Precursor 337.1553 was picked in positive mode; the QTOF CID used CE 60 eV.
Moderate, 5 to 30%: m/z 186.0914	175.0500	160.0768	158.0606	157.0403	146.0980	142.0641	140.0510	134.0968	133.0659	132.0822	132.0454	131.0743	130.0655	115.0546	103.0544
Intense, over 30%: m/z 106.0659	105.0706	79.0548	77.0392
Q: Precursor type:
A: [M+H]+
Q: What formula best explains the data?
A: C20H20N2O3
Q: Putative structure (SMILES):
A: NC(=O)c1cccc2c1CCCN2C(=O)C1COc2ccccc2C1
